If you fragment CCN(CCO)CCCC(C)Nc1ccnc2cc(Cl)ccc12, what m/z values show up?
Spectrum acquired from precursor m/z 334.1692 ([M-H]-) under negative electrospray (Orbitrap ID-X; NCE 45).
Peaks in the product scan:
MEDIUM [5 to 30%]	203.002,203.038 [C11H8ClN2-]
LARGE [over 30%]	177.023 [C9H6ClN2-],187.978
